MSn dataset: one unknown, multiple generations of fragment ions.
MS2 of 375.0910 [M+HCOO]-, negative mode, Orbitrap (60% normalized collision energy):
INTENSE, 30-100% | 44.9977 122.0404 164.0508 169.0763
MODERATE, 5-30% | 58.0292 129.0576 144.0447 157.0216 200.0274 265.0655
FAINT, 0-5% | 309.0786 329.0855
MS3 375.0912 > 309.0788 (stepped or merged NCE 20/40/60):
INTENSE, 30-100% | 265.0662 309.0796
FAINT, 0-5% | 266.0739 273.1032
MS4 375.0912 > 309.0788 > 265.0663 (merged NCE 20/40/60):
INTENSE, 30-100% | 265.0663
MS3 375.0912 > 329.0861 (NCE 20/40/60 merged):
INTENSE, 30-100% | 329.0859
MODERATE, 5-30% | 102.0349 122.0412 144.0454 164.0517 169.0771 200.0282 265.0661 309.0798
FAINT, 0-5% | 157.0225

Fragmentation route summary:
C19H17ClFN2O3- -(CH3FO2)-> C18H14ClN2O- -(CH2NO)-> C17H12ClN-
C19H17ClFN2O3- -(CH2O2)-> C18H15ClFN2O-
Question: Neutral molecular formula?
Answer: C18H16ClFN2O
Question: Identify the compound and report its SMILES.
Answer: O=C(CCc1ccc2[nH]ccc2c1)NCc1ccc(F)c(Cl)c1
Question: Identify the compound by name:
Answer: N-[(3-CHLORO-4-FLUOROPHENYL)METHYL]-3-(1H-INDOL-5-YL)PROPANAMIDE
